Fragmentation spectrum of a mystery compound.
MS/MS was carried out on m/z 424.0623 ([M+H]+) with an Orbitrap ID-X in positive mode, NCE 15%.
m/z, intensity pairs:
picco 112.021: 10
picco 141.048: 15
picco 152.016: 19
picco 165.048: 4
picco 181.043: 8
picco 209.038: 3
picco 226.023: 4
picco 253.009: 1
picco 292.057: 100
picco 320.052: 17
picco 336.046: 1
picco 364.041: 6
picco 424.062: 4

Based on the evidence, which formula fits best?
C17H17N3O6S2
Compound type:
Amino acids, peptides, and analogues
Library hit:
cephapirin
Structure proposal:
C(OC(C)=O)C1=C(C(=O)O)N2C(=O)C(NC(=O)CSc3ccncc3)C2SC1
